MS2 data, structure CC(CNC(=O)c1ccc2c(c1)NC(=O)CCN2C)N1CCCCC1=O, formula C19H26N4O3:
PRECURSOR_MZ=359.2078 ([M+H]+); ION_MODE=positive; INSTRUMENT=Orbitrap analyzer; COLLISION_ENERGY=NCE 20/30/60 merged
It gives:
121.076: 6 [C7H9N2+]
133.076: 22 [C8H9N2+]
139.123: 52 [C8H15N2+]
140.107: 7 [C8H14NO+]
147.092: 6 [C9H11N2+]
175.087: 6 [C10H11N2O+]
203.082: 100 [C11H11N2O2+]
359.208: 3 [C19H27N4O3+]
